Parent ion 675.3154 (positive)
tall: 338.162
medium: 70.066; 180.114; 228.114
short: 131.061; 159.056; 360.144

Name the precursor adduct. [2M+H]+
Neutral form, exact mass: 337.1539
Give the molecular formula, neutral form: C18H19N5O2
Fragment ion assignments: 338.162 C18H20N5O2+, 228.114 C13H14N3O+, 180.114 C9H14N3O+, 159.056 C9H7N2O+, 131.061 C8H7N2+, 70.066 C4H8N+
Diagnostic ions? 70.066 = pyrrolinium (proline/pyrrolidine immonium)
Q: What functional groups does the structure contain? amide, benzene ring, pyrrolidine, pyrazole
Write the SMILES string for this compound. O=C(Cc1n[nH]c2ccccc12)N1CCCC1c1noc(C2CC2)n1
Which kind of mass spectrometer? Bruker timsTOF Pro 2
Which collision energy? stepped 20/40/60 eV
Collision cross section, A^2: 247.7
